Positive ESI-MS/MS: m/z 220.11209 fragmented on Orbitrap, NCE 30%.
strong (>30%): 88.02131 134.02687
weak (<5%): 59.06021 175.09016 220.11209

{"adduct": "[M+H]+", "formula": "C8H17N3O2S", "precursor_ion": "C8H18N3O2S+", "name": "(2S)-2-amino-4-[2-(ethanimidoylamino)ethylsulfanyl]butanoic acid", "smiles": "CC(N)=NCCSCCC(N)C(=O)O"}
